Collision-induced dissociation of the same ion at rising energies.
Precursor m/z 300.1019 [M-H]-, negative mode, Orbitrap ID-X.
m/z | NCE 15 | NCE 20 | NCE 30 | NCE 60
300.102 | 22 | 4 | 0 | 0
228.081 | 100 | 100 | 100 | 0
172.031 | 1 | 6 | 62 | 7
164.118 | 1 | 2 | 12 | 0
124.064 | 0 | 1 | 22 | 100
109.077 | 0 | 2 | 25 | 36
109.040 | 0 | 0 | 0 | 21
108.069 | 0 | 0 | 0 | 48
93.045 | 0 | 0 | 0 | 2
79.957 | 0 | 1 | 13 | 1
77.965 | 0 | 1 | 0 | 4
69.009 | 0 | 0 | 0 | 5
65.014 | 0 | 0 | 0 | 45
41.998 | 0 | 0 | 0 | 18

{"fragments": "228.081 C9H14N3O2S-; 172.031 C6H8N2O2S-; 109.077 C6H9N2-; 108.069 C6H8N2-; 79.957 O3S-; 65.014 C3HN2-", "formula": "C12H19N3O4S", "smiles": "CC(C)c1ncc(S(=O)(=O)N(CCC(=O)O)C2CC2)[nH]1"}
